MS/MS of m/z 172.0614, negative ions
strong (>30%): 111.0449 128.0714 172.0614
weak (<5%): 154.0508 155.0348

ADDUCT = [M-H]-
FORMULA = C7H11NO4
NEUTRAL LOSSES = CO2 (carbon dioxide) to 128.0714
NAME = trans-ACPD
SMILES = C1C(C(=O)O)CCC1(N)C(=O)O
INSTRUMENT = Orbitrap ID-X
COLLISION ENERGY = merged NCE 20/30/60
